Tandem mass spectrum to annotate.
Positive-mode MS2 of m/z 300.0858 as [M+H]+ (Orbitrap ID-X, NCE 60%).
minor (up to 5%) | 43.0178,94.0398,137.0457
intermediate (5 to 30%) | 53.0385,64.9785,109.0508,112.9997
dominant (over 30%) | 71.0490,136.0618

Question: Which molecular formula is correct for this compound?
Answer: C10H14N5O4P
Question: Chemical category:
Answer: Imidazopyrimidines / Purines and purine derivatives
Question: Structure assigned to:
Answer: Besifovir
Question: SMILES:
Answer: P(=O)(O)(O)COC1(Cn2cnc3cnc(N)nc32)CC1
